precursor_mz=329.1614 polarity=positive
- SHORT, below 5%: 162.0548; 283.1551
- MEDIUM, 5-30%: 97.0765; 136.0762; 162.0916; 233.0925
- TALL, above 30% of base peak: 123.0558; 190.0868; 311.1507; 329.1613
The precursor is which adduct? [M+H]+. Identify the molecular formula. C17H20N4O3. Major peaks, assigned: 311.1507 C17H19N4O2+; 190.0868 C11H12NO2+; 123.0558 C6H7N2O+. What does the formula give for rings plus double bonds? 10. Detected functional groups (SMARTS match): amide, lactam, methoxy, benzene ring, pyrazole. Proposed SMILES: COc1ccccc1N1CCC(NC(=O)c2c(C)cnn2C)C1=O. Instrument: Bruker timsTOF Pro 2. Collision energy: 20 eV. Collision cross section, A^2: 179.4.
